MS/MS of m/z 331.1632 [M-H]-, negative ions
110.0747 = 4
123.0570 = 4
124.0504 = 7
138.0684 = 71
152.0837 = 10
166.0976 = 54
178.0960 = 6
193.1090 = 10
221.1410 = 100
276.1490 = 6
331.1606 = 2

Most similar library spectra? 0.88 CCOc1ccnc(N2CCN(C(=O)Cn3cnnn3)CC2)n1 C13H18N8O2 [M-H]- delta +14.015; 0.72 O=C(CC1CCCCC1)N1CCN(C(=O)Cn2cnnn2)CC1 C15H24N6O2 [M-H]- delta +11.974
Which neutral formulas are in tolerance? C14H20N8O2 (-1.3 ppm), C8H26Cl2N10 (-4.3 ppm), C15H28ClF3O2 (-7.6 ppm); 35 CHNOPSFCl formulas within 10 ppm
So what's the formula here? C14H20N8O2
Can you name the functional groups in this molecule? amide, piperazine, pyrimidine
Structure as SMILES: C(=O)(Cn1cnnn1)N1CCN(c2nc(C)cc(OCC)n2)CC1
Annotated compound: 1-[4-(4-ethoxy-6-methylpyrimidin-2-yl)piperazin-1-yl]-2-(1H-1,2,3,4-tetrazol-1-yl)ethan-1-one
Instrument: Bruker timsTOF Pro 2
Collision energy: stepped 20/40/60 eV
Collision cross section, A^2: 190.8
